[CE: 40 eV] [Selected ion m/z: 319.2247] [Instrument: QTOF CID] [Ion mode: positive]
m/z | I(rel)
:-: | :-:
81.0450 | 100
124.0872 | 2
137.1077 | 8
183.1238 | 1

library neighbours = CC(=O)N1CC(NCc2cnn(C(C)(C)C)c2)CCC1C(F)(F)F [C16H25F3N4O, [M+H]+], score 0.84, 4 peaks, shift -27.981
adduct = [M+H]+
formula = C16H26N6O
precursor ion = C16H27N6O+
fragments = 137.1077 C8H13N2+, 81.0450 C4H5N2+
smiles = CCn1cnnc1C1CN(Cc2cnn(C(C)(C)C)c2)CCO1
